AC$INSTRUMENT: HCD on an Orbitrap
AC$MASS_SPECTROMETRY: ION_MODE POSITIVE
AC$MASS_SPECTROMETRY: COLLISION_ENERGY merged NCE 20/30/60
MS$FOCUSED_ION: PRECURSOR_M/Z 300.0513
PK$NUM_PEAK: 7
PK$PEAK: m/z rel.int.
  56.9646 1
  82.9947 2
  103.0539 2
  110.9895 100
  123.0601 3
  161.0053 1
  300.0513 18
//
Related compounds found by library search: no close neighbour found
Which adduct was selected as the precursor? [M+H-H2O]+
Formula: C16H15NO2S2
Structure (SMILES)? c1cccc2cc(C(C)(O)CNC(=O)c3ccsc3)sc12
